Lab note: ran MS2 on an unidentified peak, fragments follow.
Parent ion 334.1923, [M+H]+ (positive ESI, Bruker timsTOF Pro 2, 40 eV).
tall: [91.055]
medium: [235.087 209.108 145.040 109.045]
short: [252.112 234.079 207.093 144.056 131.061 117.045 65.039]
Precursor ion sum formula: C21H24N3O+. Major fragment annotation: 235.087 C15H11N2O+, 145.040 C8H5N2O+, 91.055 C7H7+. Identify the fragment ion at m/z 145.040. C8H5N2O+. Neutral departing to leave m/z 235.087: C6H13N. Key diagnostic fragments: 91.055 = benzyl/tropylium. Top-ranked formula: C21H23N3O. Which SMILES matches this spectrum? O=C(c1cn2ccccc2n1)N(Cc1ccccc1)C1CCCCC1.
